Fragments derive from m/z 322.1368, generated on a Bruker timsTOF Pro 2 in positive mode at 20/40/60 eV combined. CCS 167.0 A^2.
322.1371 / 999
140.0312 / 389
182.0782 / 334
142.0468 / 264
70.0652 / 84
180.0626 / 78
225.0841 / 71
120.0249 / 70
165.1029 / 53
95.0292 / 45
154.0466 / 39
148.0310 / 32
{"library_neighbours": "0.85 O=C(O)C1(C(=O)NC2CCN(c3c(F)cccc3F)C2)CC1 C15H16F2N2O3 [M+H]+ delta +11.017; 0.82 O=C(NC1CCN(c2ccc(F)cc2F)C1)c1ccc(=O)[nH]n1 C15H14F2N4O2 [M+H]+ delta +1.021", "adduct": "[M+H]+", "neutral_mass": "321.1289", "candidate_formulas": "C13H18F3N3O3 (-1.6 ppm), C16H17F2N3O2 (+2.0 ppm), C13H21ClF5N (+3.9 ppm), C11H17F6N3O (+6.0 ppm), C10H22ClF2N3O4 (+8.8 ppm); 41 CHNOPSFCl formulas within 10 ppm", "formula": "C16H17F2N3O2", "precursor_ion": "C16H18F2N3O2+", "smiles": "O=C1C2CCCN2C(=O)N1C1CCN(c2c(F)cccc2F)C1"}
